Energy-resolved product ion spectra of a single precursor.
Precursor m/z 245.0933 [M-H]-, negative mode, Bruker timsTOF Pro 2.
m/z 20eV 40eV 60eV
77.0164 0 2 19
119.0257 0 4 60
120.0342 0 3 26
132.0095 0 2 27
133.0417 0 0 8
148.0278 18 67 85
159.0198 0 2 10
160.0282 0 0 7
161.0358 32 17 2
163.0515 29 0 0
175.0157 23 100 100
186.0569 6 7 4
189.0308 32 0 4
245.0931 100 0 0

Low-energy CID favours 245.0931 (C13H13N2O3-), whereas high-energy CID favours 175.0157 (C8H3N2O3-).
- Exercise: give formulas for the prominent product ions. 189.0308 C9H5N2O3-, 175.0157 C8H3N2O3-, 163.0515 C8H7N2O2-, 161.0358 C8H5N2O2-, 159.0198 C8H3N2O2-, 148.0278 C7H4N2O2-, 132.0095 C7H2NO2-, 120.0342 C6H4N2O-
- Candidate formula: C13H14N2O3
- Translate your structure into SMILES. C=CCCC(=O)Nc1ccc2c(c1)oc(=O)n2C
